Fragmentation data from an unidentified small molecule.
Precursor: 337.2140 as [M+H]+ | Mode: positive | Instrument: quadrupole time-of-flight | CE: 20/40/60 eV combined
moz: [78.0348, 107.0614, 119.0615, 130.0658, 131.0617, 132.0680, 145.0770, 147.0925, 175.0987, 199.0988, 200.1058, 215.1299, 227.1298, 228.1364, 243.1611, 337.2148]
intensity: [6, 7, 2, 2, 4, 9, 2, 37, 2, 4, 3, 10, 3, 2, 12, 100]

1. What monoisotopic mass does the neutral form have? 336.2062
2. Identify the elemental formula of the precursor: C19H25N6+
3. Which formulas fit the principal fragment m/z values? 243.1611 C14H19N4+; 215.1299 C12H15N4+; 147.0925 C9H11N2+; 132.0680 C8H8N2+; 107.0614 C6H7N2+
4. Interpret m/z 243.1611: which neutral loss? C5H6N2
5. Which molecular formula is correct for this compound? C19H24N6
6. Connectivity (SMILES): CC(C)(C)c1cc2c(NC3CCN(c4ccccn4)C3)nccn2n1
